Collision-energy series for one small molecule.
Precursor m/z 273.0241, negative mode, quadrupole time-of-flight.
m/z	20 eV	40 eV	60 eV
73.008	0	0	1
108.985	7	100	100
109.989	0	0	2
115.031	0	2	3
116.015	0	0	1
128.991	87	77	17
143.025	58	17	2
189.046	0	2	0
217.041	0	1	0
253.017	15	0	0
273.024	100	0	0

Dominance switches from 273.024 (C14H7ClFN2O-) to 108.985 (C6H2Cl-) across the collision energy range.
Question: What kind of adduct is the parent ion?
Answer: [M-H]-
Question: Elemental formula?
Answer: C14H8ClFN2O
Question: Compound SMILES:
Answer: Clc1ccc(C(=O)Nc2cccc(C#N)c2)c(F)c1
